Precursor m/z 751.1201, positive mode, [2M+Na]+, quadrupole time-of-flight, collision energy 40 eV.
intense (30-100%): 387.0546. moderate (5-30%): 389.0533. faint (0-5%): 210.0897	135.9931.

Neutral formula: C17H17ClN2O3S
Give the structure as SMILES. CC(C(=O)N1CCCc2ccccc21)S(=O)(=O)c1ncccc1Cl
Name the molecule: 2-[(3-chloropyridin-2-yl)sulfonyl]-1-(1,2,3,4-tetrahydroquinolin-1-yl)propan-1-one
